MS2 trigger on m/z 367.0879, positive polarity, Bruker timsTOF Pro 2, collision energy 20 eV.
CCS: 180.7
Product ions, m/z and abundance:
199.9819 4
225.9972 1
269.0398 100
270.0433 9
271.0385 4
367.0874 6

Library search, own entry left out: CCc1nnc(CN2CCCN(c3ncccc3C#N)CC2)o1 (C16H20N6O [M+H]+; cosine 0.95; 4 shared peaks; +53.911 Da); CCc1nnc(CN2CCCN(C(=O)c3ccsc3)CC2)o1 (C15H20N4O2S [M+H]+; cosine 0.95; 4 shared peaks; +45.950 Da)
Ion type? [M+H]+
What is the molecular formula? C14H19BrN6O
Which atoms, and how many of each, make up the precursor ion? C14H20BrN6O+
Which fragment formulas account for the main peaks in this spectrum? 269.0398 C10H14BrN4+, 199.9819 C6H7BrN3+
Connectivity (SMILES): CCc1noc(C(C)N2CCN(c3ncncc3Br)CC2)n1
Name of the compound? 5-bromo-4-{4-[1-(3-ethyl-1,2,4-oxadiazol-5-yl)ethyl]piperazin-1-yl}pyrimidine
